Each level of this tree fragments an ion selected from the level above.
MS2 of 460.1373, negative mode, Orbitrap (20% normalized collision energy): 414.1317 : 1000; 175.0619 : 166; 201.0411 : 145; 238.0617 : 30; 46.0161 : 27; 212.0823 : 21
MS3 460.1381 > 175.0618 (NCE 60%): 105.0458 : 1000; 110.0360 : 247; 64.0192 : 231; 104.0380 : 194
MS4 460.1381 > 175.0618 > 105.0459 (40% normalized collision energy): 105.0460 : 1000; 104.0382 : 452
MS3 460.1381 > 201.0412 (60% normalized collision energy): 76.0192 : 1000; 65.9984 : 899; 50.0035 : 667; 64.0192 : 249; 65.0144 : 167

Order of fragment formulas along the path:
C22H18N7O5- -(C13H13N3O3)-> C9H5N4O2-
{"adduct": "[M+HCOO]-", "formula": "C21H17N7O3", "smiles": "[nH]1nc(-n2ncc(C(=O)Nc3cccc(C(=O)Nc4ccncc4)c3)c2C)ccc1=O"}
